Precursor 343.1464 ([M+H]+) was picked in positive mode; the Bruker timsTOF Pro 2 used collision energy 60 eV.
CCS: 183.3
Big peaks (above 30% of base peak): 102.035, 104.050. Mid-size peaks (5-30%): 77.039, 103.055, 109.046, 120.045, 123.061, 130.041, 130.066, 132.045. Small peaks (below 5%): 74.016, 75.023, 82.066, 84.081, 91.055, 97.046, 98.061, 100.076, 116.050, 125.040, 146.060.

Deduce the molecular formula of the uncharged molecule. C19H19FN2O3. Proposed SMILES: C(O)(COc1ccc(C#N)cc1)CN1CCOc2cccc(F)c2C1.
